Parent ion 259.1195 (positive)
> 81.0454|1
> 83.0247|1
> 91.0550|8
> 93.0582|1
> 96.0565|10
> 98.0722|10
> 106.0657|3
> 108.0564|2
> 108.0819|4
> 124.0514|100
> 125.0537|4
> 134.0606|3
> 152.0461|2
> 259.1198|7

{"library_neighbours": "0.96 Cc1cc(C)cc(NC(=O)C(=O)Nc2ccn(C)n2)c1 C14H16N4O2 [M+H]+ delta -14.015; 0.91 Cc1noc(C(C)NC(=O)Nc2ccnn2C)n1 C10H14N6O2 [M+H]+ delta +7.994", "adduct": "[M+H]+", "formula": "C13H14N4O2", "fragments": "124.0514 C5H6N3O+, 108.0819 C7H10N+, 98.0722 C4H8N3+, 96.0565 C4H6N3+, 91.0550 C7H7+", "groups": "amide; benzene ring; pyrazole", "smiles": "Cc1cccc(NC(=O)C(=O)Nc2ccn(C)n2)c1", "instrument": "Bruker timsTOF Pro 2", "collision_energy": "stepped 20/40/60 eV", "ccs": "165.4"}
